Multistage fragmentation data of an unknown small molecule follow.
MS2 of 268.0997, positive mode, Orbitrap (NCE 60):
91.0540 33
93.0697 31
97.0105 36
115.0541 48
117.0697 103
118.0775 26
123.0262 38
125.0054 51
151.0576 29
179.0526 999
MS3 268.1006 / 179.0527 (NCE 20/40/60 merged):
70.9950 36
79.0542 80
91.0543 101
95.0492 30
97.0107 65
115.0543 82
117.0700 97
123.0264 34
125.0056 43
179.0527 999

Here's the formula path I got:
C13H18NO3S+, minus C3H7NO2 gives C10H11OS+
{"adduct": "[M+H]+", "formula": "C13H17NO3S", "smiles": "O=C(O)CCNC(=O)c1cc2c(s1)CCCCC2"}
